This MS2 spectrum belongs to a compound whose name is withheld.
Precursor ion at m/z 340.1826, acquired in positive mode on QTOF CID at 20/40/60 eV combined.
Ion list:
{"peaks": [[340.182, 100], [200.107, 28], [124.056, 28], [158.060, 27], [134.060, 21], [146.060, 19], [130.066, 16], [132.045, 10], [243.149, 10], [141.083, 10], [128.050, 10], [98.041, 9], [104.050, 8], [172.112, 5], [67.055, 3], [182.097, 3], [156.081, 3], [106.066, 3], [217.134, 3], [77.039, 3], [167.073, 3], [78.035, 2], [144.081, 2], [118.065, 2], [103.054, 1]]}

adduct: [M+H]+
precursor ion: C20H23FN3O+
formula: C20H22FN3O
rdbe: 11
groups: lactam, secondary amine, benzene ring, pyridine, aryl fluoride
smiles: CC(NC1CCC2(CC1)C(=O)Nc1ccccc12)c1ccncc1F
name: 4-{[1-(3-fluoropyridin-4-yl)ethyl]amino}-1',2'-dihydrospiro[cyclohexane-1,3'-indol]-2'-one
